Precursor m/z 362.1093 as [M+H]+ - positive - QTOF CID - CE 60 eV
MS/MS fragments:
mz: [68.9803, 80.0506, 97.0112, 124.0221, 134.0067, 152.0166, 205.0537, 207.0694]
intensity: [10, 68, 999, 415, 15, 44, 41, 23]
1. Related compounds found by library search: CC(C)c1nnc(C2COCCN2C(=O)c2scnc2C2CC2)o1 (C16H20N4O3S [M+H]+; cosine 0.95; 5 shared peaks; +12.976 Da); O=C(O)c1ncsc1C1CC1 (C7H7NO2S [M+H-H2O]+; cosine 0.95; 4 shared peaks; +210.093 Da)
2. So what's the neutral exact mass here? 361.1016
3. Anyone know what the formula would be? C18H20ClN3OS
4. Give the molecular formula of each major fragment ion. 205.0537 C11H10ClN2+, 152.0166 C7H6NOS+, 124.0221 C6H6NS+
5. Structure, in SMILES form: C1CCCN(c2ccc(Cl)cc2NC(=O)c2scnc2C2CC2)C1
